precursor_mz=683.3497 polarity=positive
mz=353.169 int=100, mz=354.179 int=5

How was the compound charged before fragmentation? [2M+Na]+. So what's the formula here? C16H22N6O2. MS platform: Bruker timsTOF Pro 2. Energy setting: 40 eV.
